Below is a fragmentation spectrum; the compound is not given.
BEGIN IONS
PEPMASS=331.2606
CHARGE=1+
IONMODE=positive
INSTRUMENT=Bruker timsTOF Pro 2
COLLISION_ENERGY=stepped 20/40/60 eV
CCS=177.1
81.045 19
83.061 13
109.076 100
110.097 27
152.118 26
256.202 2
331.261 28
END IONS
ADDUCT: [M+H]+
NEUTRAL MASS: 330.2532
PRECURSOR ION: C18H31N6+
FRAGMENTS: 152.118 C8H14N3+; 110.097 C7H12N+; 109.076 C6H9N2+; 83.061 C4H7N2+; 81.045 C4H5N2+
FORMULA: C18H30N6
RDBE: 7
GROUPS: tertiary amine, piperidine, imidazole, pyrazole
SMILES: CCn1cc(CN(C)CC2CCCN(C)C2c2cncn2C)cn1
